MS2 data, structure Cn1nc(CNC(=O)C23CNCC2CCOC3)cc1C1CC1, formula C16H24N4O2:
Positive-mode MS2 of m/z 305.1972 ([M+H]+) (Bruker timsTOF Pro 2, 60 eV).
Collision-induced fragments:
strong (>30%): 135.0920 [C8H11N2+]
medium (5-30%): 77.0392 [C6H5+] 79.0548 [C6H7+] 82.0660 [C5H8N+] 91.0547 [C7H7+] 93.0577 [C6H7N+] 94.0656 [C6H8N+] 97.0651 [C6H9O+]
